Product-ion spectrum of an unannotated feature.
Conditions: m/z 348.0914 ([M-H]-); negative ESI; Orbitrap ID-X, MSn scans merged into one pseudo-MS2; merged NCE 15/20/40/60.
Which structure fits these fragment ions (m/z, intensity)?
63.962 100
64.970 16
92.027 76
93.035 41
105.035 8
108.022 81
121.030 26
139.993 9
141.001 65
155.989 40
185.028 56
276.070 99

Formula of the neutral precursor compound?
C17H19NO5S
Resolved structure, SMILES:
CCOc1ccc(S(=O)(=O)N(C)Cc2ccccc2)cc1C(=O)O
